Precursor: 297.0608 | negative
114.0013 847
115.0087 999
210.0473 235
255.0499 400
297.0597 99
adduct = [M-H]-
neutral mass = 298.0671
formula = C10H14N6OS2
fragments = 255.0499 C8H11N6S2-, 115.0087 C2H3N4S-
groups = amide, thioether, thiazole
smiles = n1nc(SCc2csc(N(CC)C(C)=O)n2)[nH]c1N
instrument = Bruker timsTOF Pro 2
collision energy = 20 eV
ccs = 170.0
